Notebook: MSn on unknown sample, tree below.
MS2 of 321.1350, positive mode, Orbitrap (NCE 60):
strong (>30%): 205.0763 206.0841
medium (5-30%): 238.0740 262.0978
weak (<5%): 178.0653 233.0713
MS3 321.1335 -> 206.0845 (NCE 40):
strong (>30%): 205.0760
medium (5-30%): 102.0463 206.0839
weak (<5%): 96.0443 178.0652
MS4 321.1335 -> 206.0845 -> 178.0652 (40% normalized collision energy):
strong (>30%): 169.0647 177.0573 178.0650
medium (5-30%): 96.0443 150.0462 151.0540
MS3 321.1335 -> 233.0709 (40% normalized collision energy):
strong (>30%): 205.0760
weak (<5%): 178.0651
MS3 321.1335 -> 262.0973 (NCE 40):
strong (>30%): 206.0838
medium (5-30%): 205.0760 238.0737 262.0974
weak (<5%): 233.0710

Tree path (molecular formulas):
C18H17N4O2+ -(C4H7N2O2)-> C14H10N2+ -(CH2N)-> C13H8N+
C18H17N4O2+ -(C3H8N2O)-> C15H9N2O+
C18H17N4O2+ -(C2H5NO)-> C16H12N3O+
Question: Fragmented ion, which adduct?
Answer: [M+H]+
Question: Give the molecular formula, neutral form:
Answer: C18H16N4O2
Question: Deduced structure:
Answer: c1cccnc1-c1cc(C(=O)NCC(=O)NC)c2ccccc2n1
